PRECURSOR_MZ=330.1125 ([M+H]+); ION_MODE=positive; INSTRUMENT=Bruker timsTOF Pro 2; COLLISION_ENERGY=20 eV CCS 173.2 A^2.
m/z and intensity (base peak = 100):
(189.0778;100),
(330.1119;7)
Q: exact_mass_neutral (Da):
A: 329.1043
Q: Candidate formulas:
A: C16H16ClN5O (+2.7 ppm), C8H20ClN7O3S (+4.7 ppm), C14H20NO6P (+7.3 ppm), C10H15N7O6 (-9.6 ppm); 62 CHNOPSFCl formulas within 10 ppm
Q: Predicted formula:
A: C16H16ClN5O
Q: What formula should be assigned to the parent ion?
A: C16H17ClN5O+
Q: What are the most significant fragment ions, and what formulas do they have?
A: 189.0778 C9H9N4O+
Q: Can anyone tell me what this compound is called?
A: N-[(2-chlorophenyl)methyl]-2',5'-dimethyl-2'H-[1,3'-bipyrazole]-4'-carboxamide
Q: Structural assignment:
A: Cn1nc(C)c(C(=O)NCc2ccccc2Cl)c1-n1cccn1
